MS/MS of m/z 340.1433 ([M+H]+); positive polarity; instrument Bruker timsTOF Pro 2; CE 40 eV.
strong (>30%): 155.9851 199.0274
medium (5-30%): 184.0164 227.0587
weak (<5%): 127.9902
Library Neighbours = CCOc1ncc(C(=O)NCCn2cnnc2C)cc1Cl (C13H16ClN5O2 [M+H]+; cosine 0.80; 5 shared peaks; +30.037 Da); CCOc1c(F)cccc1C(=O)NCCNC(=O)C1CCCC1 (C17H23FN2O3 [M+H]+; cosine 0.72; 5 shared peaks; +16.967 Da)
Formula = C16H22ClN3O3
Fragments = 227.0587 C10H12ClN2O2+; 199.0274 C8H8ClN2O2+; 184.0164 C8H7ClNO2+; 155.9851 C6H3ClNO2+; 127.9902 C5H3ClNO+
Smiles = CCOc1ncc(C(=O)N2CCNC(=O)C2CC(C)C)cc1Cl
